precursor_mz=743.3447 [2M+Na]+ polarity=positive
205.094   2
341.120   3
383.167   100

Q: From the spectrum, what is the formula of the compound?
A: C16H23F3N4O2
Q: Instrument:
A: Bruker timsTOF Pro 2
Q: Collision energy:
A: 40 eV
Q: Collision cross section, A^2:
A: 264.6
